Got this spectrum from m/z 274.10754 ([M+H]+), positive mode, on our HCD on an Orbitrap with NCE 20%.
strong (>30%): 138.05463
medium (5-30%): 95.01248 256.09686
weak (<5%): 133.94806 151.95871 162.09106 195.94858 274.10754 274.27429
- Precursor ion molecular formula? C15H16NO4+
- Proposed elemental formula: C15H15NO4
- Ring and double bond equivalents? 9
- Can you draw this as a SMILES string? O=C(c1ccoc1)N1CCOc2ccccc2C1CO
